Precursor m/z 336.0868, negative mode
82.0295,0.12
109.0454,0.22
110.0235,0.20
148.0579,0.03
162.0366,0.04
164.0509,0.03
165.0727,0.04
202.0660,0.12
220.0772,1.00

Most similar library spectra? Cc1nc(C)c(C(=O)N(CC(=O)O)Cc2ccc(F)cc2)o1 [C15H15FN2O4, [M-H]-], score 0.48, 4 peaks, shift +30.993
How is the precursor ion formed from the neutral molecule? [M+HCOO]-
Which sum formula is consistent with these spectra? C13H13F4NO2
Annotated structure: Cc1ccc(F)cc1C(=O)N1CCC(O)(C(F)(F)F)C1
Instrument: Bruker timsTOF Pro 2
CE: 40 eV
CCS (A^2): 175.3
